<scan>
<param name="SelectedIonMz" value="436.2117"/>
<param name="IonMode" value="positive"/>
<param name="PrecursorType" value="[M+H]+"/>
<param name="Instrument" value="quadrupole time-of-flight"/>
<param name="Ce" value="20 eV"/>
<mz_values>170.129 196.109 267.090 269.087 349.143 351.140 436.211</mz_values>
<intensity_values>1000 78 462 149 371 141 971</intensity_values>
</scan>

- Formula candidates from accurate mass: C15H33F3N5O2PS (-0.1 ppm), C17H31FN5O5P (-0.6 ppm), C21H30ClN5O3 (+1.6 ppm), C12H29F3N9O3P (-8.9 ppm); 125 CHNOPSFCl formulas within 10 ppm
- Molecular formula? C21H30ClN5O3
- What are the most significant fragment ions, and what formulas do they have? 349.143 C17H22ClN4O2+; 267.090 C13H16ClN2O2+; 196.109 C9H14N3O2+; 170.129 C8H16N3O+
- Functional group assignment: tertiary amine, urea, benzene ring, piperidine, morpholine, aryl chloride
- Structural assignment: O=C(NCC(c1ccc(Cl)cc1)N1CCOCC1)N1CCC(N2CCNC2=O)CC1
